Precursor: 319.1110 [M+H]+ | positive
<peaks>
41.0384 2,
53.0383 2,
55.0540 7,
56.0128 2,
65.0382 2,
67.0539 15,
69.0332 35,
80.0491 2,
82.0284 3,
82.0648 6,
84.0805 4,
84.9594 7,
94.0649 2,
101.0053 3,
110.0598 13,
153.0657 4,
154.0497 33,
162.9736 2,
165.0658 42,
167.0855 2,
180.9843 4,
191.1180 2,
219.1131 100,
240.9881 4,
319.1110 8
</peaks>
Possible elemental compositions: C16H18N2O3S (-0.3 ppm), C13H22ClF3OS (+1.7 ppm), C9H24ClN4O2PS (-2.8 ppm), C11H18F4N2O2S (+3.8 ppm); 33 CHNOPSFCl formulas within 5 ppm. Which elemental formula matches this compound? C16H18N2O3S. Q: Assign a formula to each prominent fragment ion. 219.1131 C12H15N2O2+; 165.0658 C8H9N2O2+; 153.0657 C7H9N2O2+; 110.0598 C6H8NO+; 82.0648 C5H8N+; 69.0332 C4H5O+; 67.0539 C5H7+; 55.0540 C4H7+. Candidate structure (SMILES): c1sccc1OC1CCN(C(=O)c2cc(C3CC3)on2)CC1. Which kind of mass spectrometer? Orbitrap ID-X. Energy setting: stepped or merged NCE 15/20/60.
